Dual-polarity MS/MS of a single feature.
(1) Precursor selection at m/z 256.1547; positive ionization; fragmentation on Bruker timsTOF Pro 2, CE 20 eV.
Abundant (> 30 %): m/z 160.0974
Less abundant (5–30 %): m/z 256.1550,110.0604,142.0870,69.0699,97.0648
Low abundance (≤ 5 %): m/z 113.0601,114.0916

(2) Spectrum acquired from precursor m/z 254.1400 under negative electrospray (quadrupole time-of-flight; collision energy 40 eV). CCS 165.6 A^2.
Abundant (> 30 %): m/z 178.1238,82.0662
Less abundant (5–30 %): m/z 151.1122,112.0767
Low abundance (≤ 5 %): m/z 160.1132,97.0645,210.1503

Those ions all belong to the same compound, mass 255.1474 from 256.1547 as [M+H]+, 255.1473 from 254.1400 as [M-H]-.
FORMULA	C13H21NO4
FRAGMENTS	from the [M-H]- precursor, 178.1238 C11H16NO-, 151.1122 C10H15O-, 112.0767 C6H10NO-, 82.0662 C5H8N-
SMILES	COCC1(C(=O)O)CCN(C(=O)C2CCCC2)C1
